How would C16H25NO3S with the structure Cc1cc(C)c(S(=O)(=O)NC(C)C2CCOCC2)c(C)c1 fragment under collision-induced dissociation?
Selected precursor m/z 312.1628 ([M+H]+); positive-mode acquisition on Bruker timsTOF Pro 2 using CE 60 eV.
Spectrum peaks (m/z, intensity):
Abundant [above 30% of base peak]: [91.0550 104.0623 119.0862]
Less abundant [5-30%]: [77.0393 79.0547 103.0552 115.0551 117.0707]
CCS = 166.5
